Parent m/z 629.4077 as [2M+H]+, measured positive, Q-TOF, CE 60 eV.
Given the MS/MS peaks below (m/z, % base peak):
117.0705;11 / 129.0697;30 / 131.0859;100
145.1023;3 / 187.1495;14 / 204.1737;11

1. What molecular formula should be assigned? C19H26N2O2
2. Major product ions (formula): 204.1737 C14H22N+, 187.1495 C14H19+, 131.0859 C10H11+, 129.0697 C10H9+, 117.0705 C9H9+
3. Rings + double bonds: 8
4. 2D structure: CC(C)Cc1ccc(C(NC(=O)C2CCC(=O)N2)C2CC2)cc1
